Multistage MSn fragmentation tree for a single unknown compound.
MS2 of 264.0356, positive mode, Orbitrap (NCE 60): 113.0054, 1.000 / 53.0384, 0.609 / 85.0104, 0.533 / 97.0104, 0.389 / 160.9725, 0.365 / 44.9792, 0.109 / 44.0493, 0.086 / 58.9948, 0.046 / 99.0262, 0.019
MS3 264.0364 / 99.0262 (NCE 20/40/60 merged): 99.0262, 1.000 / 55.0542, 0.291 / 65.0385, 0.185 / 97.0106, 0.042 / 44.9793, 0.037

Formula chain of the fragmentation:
C9H14NO4S2+, minus C4H7NO4S gives C5H7S+
1. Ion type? [M+H]+
2. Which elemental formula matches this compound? C9H13NO4S2
3. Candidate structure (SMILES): c1(S(=O)(=O)N(C)CCC(=O)O)ccc(C)s1
